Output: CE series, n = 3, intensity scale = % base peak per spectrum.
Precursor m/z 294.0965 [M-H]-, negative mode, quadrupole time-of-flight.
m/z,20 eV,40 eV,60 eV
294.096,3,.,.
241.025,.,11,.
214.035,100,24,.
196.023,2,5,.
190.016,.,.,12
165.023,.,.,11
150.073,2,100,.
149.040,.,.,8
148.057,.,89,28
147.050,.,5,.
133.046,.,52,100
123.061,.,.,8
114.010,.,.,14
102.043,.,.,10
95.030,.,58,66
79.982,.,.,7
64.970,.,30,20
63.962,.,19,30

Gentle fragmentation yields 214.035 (C9H9FNO2S-) as the main ion, while stronger fragmentation makes 133.046 (C9H6F-) the main ion.
Give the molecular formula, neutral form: C15H18FNO2S. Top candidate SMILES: C=CCC1(S(=O)(=O)NC2CCc3cc(F)ccc32)CC1.
